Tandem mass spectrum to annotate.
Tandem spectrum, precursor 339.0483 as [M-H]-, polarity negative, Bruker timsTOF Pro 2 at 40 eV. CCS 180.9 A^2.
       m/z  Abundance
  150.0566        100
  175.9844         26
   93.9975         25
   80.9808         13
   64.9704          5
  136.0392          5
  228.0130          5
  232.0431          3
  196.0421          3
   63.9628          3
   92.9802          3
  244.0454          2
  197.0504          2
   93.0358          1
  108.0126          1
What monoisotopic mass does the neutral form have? 340.0551. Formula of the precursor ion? C14H15N2O4S2-. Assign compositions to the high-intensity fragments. 232.0431 C12H10NO2S-; 228.0130 C12H6NO2S-; 175.9844 C5H6NO2S2-; 150.0566 C8H8NO2-; 136.0392 C7H6NO2-; 93.9975 CH4NO2S-; 80.9808 C4HS-; 64.9704 HO2S-. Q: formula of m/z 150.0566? C8H8NO2-. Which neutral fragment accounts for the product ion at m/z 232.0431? C2H5NO2S. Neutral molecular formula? C14H16N2O4S2. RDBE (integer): 8. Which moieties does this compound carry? amide; methoxy; sulfonamide; benzene ring; thiophene. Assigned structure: CNS(=O)(=O)c1ccc(CNC(=O)c2cccc(OC)c2)s1.
